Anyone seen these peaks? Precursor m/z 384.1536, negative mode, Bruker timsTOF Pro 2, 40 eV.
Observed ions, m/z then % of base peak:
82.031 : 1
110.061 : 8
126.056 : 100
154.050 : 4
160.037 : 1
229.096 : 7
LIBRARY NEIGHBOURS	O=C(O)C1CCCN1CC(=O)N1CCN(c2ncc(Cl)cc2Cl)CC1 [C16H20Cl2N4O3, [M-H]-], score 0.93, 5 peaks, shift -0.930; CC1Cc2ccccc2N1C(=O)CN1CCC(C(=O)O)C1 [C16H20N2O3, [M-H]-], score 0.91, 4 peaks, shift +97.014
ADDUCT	[M-H]-
CANDIDATE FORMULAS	C18H22F3N3O3 (-1.2 ppm), C14H29FN3O4PS (+2.2 ppm), C14H32N3O3PS2 (-3.6 ppm), C13H29Cl2N7S (+6.9 ppm); 89 CHNOPSFCl formulas within 10 ppm
FORMULA	C18H22F3N3O3
SMILES	FC(F)(F)c1cccc(N2CCN(C(=O)CN3CCCC3C(=O)O)CC2)c1
NAME	(2R)-1-(2-oxo-2-{4-[3-(trifluoromethyl)phenyl]piperazin-1-yl}ethyl)pyrrolidine-2-carboxylic acid
